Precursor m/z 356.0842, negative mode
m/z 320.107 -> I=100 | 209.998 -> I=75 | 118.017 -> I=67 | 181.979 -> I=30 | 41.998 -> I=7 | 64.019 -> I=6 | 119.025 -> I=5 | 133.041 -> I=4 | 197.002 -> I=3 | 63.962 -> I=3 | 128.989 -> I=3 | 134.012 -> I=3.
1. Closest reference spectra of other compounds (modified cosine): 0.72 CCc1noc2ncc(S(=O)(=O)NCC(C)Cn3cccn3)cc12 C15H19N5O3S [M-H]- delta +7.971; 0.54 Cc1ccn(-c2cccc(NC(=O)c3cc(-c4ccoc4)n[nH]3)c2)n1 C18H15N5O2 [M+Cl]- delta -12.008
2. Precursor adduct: [M+Cl]-
3. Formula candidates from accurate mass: C15H19N3O3S (+0.3 ppm), C9H20N7O2PS (+3.5 ppm), C12H17F2N3O5 (+3.6 ppm); 27 CHNOPSFCl formulas within 5 ppm
4. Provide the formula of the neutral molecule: C15H19N3O3S
5. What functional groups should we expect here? sulfonamide; pyridine
6. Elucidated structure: Cc1noc2ncc(S(=O)(=O)NCCC3=CCCCC3)cc12
7. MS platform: Orbitrap ID-X, MSn scans merged into one pseudo-MS2
8. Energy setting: merged NCE 15/20/40/60
